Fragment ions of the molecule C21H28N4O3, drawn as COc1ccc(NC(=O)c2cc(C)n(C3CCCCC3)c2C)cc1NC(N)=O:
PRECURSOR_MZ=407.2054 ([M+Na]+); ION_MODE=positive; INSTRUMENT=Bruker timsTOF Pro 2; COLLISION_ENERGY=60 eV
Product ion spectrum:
407.2072 ... 3;
285.1375 ... 3;
268.1110 ... 5;
204.1393 ... 42;
203.0701 ... 2;
188.0449 ... 6;
188.0408 ... 2;
122.0601 ... 100
